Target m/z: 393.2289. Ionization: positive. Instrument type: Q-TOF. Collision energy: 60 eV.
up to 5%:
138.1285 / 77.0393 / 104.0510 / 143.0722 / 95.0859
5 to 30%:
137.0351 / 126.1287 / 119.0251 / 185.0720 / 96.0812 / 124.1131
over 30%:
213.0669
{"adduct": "[M+H]+", "formula": "C23H28N4O2", "smiles": "O=C(Nc1ccnc(Oc2ccccc2)c1)N1CCC2C(CCCN2C2CC2)C1"}
